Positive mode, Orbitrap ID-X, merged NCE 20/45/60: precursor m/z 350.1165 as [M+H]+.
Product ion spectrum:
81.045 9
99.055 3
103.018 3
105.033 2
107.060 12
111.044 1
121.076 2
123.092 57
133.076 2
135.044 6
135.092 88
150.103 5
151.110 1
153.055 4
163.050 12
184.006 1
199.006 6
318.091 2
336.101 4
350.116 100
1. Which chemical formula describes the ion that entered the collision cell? C16H20N3O4S+
2. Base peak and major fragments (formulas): 135.092 C8H11N2+, 123.092 C7H11N2+, 107.060 C6H7N2+
3. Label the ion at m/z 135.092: C8H11N2+
4. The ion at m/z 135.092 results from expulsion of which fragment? C8H9NO4S
5. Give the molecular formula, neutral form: C16H19N3O4S
6. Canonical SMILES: COC(=O)c1ccc(S(=O)(=O)NCc2cnn3c2CCCC3)cc1
